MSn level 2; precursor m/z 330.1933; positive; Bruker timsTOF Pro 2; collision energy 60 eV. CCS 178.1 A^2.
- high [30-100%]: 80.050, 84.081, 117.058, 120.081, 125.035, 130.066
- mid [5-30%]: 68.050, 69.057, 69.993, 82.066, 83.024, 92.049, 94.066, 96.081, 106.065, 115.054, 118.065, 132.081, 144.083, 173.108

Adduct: [M+H]+
Neutral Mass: 329.1852
Formula: C17H23N5O2
Smiles: Cc1cc(NC(=O)N(C)CC2CCN(C)C2c2cccnc2)no1
